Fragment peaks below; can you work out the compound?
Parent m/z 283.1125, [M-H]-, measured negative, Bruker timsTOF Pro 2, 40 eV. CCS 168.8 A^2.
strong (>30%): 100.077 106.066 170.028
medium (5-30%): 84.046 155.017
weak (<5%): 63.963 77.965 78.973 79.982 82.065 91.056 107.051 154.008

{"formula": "C13H20N2O3S", "smiles": "Cc1ccc(S(=O)(=O)NCCC(=O)NC(C)C)cc1"}
